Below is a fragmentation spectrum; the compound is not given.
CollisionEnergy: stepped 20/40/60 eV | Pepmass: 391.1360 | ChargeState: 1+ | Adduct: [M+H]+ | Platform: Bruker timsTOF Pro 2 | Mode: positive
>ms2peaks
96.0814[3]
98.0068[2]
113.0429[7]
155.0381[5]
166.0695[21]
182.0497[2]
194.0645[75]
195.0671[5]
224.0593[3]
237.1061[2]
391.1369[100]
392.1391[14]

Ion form [M+H]+; neutral M computed as 391.1360 - 1.0073 = 390.1287.
Of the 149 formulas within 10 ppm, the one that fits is C19H23ClN4OS (+1.6 ppm, RDBE 10).
Here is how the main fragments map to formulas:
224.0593 C10H11ClN3O+, loss of C9H13NS
194.0645 C10H12NOS+, loss of C9H12ClN3
166.0695 C9H12NS+, loss of C10H12ClN3O
The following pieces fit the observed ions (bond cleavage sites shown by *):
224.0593 *C(=O)N1CCN(c2ncccc2Cl)CC1
194.0645 *C(=O)c1sc(C2CCCC2)nc1C
166.0695 *c1sc(C2CCCC2)nc1C
Verdict: 1-(3-chloropyridin-2-yl)-4-(2-cyclopentyl-4-methyl-1,3-thiazole-5-carbonyl)piperazine, formula C19H23ClN4OS, SMILES Cc1nc(C2CCCC2)sc1C(=O)N1CCN(c2ncccc2Cl)CC1.
